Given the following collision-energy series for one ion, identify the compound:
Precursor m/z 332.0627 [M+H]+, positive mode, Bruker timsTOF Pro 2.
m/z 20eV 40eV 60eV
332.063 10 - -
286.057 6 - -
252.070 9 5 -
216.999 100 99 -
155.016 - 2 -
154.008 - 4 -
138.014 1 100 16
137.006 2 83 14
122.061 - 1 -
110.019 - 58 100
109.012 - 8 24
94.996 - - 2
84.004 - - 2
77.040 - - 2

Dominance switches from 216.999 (C8H9O3S2+) to 110.019 (C6H6S+) across the collision energy range.
Proposed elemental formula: C13H17NO5S2. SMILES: Cc1sc(C(=O)N2CCCC2C(=O)O)cc1CS(C)(=O)=O. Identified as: 1-[4-(methanesulfonylmethyl)-5-methylthiophene-2-carbonyl]pyrrolidine-2-carboxylic acid.
